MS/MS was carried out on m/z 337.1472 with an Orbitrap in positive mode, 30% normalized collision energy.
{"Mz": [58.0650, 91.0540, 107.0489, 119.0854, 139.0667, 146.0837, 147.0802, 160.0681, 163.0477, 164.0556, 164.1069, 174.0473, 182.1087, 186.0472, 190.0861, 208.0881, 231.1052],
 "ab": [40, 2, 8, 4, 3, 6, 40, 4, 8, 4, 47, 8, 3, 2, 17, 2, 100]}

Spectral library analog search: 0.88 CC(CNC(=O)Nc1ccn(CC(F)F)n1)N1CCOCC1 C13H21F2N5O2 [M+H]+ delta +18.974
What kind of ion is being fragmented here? [M+H]+
Formula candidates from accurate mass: C16H18F2N4O2 (+0.4 ppm), C16H26F2OS2 (+1.8 ppm), C19H17FN4O (+3.8 ppm); 27 CHNOPSFCl formulas within 5 ppm
Neutral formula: C16H18F2N4O2
Main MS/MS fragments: 231.1052 C9H13F2N4O+, 164.1069 C10H14NO+, 147.0802 C10H11O+
What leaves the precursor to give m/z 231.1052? C7H6O
Substructure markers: 91.0540 = benzyl/tropylium
Structure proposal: CC1COc2ccccc2CN1C(=O)Nc1ccn(CC(F)F)n1
